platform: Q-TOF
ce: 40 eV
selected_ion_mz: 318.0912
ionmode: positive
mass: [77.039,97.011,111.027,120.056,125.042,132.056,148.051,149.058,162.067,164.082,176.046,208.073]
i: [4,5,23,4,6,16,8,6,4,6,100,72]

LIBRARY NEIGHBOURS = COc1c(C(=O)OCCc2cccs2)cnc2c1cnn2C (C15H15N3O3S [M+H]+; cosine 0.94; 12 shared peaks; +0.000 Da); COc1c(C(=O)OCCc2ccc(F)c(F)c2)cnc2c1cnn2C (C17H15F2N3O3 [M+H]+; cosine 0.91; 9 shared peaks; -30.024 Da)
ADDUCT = [M+H]+
FORMULA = C15H15N3O3S
SMILES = COc1c(C(=O)OCCc2ccsc2)cnc2c1cnn2C
